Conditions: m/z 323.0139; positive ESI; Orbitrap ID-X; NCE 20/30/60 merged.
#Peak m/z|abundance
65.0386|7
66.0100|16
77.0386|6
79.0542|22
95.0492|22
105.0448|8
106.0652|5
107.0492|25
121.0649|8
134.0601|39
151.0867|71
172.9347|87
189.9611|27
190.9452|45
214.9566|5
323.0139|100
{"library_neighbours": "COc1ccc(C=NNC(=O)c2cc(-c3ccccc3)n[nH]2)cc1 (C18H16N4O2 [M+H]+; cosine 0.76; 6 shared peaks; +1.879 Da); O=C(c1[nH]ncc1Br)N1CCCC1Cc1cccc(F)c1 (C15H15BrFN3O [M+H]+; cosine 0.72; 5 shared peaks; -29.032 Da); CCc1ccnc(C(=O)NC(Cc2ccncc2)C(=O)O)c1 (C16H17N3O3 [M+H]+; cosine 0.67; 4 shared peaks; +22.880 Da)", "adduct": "[M+H]+", "formula": "C12H11BrN4O2", "precursor_ion": "C12H12BrN4O2+", "smiles": "COc1ccccc1C=NNC(=O)c1[nH]ncc1Br"}
